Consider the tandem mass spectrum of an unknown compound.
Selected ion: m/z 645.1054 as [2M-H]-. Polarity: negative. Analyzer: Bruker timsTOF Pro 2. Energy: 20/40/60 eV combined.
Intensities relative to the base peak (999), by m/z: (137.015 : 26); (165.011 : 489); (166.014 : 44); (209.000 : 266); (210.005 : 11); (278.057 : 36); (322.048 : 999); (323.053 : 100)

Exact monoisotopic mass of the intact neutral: 323.0561. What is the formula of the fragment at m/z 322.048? C15H13ClNO5-. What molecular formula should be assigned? C15H14ClNO5. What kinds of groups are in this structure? carboxylic acid, amide, benzene ring, morpholine, furan, aryl chloride. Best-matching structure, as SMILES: Cc1c(C(=O)N2CCOCC2C(=O)O)oc2ccc(Cl)cc12. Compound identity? 4-(5-chloro-3-methyl-1-benzofuran-2-carbonyl)morpholine-3-carboxylic acid.
